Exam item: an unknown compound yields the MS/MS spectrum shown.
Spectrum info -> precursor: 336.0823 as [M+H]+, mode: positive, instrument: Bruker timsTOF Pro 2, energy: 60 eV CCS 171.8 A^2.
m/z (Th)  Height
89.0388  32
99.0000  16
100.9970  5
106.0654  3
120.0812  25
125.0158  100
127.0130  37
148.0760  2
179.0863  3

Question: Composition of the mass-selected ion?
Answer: C17H19ClNO2S+
Question: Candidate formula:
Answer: C17H18ClNO2S
Question: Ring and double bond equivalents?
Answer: 9
Question: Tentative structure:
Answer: Cc1cccc(C)c1NC(=O)CS(=O)Cc1cccc(Cl)c1
